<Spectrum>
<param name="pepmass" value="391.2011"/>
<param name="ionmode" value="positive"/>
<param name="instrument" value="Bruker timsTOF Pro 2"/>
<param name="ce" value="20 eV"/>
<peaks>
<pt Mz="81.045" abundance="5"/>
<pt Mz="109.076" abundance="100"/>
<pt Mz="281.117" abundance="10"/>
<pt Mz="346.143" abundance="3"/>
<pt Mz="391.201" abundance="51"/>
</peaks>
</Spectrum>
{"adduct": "[M+H]+", "candidate_formulas": "C19H27ClN6O (+0.9 ppm), C14H27ClF4N6 (+4.2 ppm), C24H26F4 (-8.3 ppm); 84 CHNOPSFCl formulas within 10 ppm", "formula": "C19H27ClN6O", "fragments": "281.117 C13H18ClN4O+, 109.076 C6H9N2+, 81.045 C4H5N2+", "name": "5-chloro-6-{4-[(1-ethyl-1H-pyrazol-4-yl)methyl]-1,4-diazepan-1-yl}-N,N-dimethylpyridine-3-carboxamide", "smiles": "CCn1cc(CN2CCCN(c3ncc(C(=O)N(C)C)cc3Cl)CC2)cn1"}
